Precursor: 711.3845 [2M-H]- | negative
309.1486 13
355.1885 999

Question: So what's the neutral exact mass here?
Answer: 356.1961
Question: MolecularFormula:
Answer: C18H24N6O2
Question: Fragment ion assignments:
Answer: 355.1885 C18H23N6O2-
Question: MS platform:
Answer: Bruker timsTOF Pro 2
Question: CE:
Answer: 20 eV
Question: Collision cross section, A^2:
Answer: 263.1
